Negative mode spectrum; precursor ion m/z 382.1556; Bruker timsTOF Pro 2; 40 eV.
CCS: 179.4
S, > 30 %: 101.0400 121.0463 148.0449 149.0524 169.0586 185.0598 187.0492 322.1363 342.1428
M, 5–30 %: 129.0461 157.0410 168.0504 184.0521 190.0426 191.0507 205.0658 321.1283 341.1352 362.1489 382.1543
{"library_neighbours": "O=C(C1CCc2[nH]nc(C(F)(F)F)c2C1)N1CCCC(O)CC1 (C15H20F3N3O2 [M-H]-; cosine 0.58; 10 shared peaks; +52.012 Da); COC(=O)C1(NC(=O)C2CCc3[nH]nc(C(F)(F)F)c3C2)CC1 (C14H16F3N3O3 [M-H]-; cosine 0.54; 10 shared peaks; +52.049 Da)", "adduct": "[M-H]-", "formula": "C19H21F4N3O", "groups": "amide; benzene ring; pyrazole; trifluoromethyl; aryl fluoride", "smiles": "CC(C)(CNC(=O)C1CCc2[nH]nc(C(F)(F)F)c2C1)c1cccc(F)c1"}
